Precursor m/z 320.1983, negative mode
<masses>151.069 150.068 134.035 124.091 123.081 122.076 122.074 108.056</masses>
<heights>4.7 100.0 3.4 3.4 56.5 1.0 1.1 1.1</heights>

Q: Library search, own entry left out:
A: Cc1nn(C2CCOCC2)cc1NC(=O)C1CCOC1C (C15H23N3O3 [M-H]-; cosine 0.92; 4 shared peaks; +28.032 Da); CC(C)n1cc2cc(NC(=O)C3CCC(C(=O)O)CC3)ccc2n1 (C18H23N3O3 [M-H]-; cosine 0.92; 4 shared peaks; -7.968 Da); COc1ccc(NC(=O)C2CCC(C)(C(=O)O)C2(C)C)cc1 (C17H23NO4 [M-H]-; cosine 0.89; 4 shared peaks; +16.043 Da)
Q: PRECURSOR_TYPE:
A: [M-H]-
Q: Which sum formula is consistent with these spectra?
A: C17H27N3O3
Q: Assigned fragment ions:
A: 150.068 C7H8N3O-
Q: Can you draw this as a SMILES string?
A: CC(C)Cn1ncc(NC(=O)C2(C(=O)O)CCCC2)c1C(C)C
Q: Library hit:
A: 1-{[1-(2-methylpropyl)-5-(propan-2-yl)-1H-pyrazol-4-yl]carbamoyl}cyclopentane-1-carboxylic acid
Q: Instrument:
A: Bruker timsTOF Pro 2
Q: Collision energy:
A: 60 eV
Q: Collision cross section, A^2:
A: 186.0
